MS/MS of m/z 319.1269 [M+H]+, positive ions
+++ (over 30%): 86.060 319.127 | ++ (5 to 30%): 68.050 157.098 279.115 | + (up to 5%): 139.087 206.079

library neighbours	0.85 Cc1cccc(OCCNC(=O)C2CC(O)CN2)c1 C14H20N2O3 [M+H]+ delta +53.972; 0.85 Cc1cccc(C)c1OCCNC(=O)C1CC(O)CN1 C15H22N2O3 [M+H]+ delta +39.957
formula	C14H17F3N2O3
smiles	O=C(NCCOc1ccc(C(F)(F)F)cc1)C1CC(O)CN1
name	4-hydroxy-N-{2-[4-(trifluoromethyl)phenoxy]ethyl}pyrrolidine-2-carboxamide
instrument	Bruker timsTOF Pro 2
collision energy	20/40/60 eV combined
ccs	166.1
